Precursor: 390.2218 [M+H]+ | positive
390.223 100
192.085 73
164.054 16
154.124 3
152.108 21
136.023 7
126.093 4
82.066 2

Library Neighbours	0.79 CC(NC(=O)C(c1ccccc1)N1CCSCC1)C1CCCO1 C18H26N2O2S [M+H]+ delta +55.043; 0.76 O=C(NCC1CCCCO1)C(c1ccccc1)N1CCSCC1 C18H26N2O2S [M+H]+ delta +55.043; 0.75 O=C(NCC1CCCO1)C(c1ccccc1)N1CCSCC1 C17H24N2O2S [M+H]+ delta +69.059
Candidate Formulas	C16H34F3N3S2 (-0.3 ppm), C14H31N9S2 (+0.4 ppm), C21H31N3O2S (+2.1 ppm); 60 CHNOPSFCl formulas within 10 ppm
Formula	C21H31N3O2S
Fragments	192.085 C11H14NS+; 164.054 C9H10NS+; 154.124 C9H16NO+; 152.108 C9H14NO+; 126.093 C7H12NO+
Smiles	O=C(NC1CCN(C2CCOC2)CC1)C(c1ccccc1)N1CCSCC1
Instrument	Bruker timsTOF Pro 2
Collision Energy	20/40/60 eV combined
Ccs	196.8
